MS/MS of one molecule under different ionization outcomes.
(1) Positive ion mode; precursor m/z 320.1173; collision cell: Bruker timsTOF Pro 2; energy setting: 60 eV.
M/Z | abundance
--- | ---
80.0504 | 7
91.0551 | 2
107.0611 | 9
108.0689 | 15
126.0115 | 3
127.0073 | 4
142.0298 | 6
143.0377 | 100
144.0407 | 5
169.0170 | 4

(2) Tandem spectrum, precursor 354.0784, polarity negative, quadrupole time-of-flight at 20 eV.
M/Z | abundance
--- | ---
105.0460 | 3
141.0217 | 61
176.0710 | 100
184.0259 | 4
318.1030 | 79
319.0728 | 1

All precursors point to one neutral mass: 319.1100 from 320.1173 as [M+H]+; 319.1090 from 354.0784 as [M+Cl]-.
1. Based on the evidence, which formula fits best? C16H18ClN3O2
2. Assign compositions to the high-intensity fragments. from the [M+H]+ precursor, 143.0377 C6H8ClN2+; 142.0298 C9H4NO+; 127.0073 C5H4ClN2+; 108.0689 C6H8N2+; 107.0611 C6H7N2+
3. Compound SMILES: Cc1nccc(NC(=O)NC(CO)Cc2ccccc2)c1Cl
